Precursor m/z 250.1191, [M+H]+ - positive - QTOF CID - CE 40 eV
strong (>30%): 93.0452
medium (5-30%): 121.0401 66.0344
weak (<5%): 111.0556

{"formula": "C12H15N3O3", "smiles": "Cc1cnc(C(=O)N2CCCC(C(=O)O)C2)cn1"}
